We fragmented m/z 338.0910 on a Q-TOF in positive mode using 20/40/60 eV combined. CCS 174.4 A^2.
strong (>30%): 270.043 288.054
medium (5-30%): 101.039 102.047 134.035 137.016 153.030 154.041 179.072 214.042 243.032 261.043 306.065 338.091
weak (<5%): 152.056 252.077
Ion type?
[M+H]+
Suggest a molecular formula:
C15H16ClN3O4
Output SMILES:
COC(CNC(=O)c1n[nH]c(C)c1C(=O)O)c1cccc(Cl)c1
Identify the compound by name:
3-{[2-(3-chlorophenyl)-2-methoxyethyl]carbamoyl}-5-methyl-1H-pyrazole-4-carboxylic acid
